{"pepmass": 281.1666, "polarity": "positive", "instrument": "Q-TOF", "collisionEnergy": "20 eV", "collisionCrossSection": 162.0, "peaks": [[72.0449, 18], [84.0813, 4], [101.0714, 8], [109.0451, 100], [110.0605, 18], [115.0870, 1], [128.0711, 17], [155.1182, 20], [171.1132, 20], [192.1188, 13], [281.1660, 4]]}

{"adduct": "[M+H]+", "formula": "C15H21FN2O2", "smiles": "CN(C)C(=O)N1CCC(OCc2ccc(F)cc2)CC1"}
